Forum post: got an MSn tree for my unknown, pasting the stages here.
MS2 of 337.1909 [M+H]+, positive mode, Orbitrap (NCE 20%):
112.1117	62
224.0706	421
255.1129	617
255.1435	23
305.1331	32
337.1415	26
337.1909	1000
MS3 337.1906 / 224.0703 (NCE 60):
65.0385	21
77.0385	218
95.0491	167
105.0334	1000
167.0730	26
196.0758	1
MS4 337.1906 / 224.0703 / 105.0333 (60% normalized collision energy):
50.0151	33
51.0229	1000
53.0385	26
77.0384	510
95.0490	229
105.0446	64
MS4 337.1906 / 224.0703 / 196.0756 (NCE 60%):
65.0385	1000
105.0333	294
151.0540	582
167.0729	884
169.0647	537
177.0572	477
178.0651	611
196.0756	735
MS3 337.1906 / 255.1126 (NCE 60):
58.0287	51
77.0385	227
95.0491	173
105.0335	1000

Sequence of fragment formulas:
C21H25N2O2+, minus C7H15N gives C14H10NO2+, minus C7H5NO gives C7H5O+
C21H25N2O2+, minus C7H15N gives C14H10NO2+, minus CO gives C13H10NO+
C21H25N2O2+, minus C6H10 gives C15H15N2O2+
{"formula": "C21H24N2O2", "smiles": "CN(C(=O)c1cccc(NC(=O)c2ccccc2)c1)C1CCCCC1"}
